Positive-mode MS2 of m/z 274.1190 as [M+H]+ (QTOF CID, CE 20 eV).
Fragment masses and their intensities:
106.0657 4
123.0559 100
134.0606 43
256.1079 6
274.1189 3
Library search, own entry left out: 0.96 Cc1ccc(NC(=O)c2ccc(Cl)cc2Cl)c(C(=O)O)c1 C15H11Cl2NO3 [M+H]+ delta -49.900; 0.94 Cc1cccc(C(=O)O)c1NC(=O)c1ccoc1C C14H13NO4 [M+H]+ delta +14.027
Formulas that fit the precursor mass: C14H15N3O3 (+1.4 ppm), C8H21Cl2N5O (-2.2 ppm), C10H19F3NO2P (+4.3 ppm); 24 CHNOPSFCl formulas within 10 ppm
Based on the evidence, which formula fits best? C14H15N3O3
The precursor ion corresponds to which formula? C14H16N3O3+
Losses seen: H2O (water) to 256.1079
Tentative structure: CCc1cc(C(=O)Nc2ccc(C)c(C(=O)O)c2)n[nH]1
